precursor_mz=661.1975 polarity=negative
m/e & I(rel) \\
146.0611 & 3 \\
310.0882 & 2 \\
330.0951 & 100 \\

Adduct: [2M-H]-
Neutral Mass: 331.1020
Formula: C18H15F2NO3
Smiles: O=C(O)CC(NC(=O)C1Cc2ccccc21)c1ccc(F)cc1F
Instrument: Bruker timsTOF Pro 2
Collision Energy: 20 eV
Ccs: 246.7
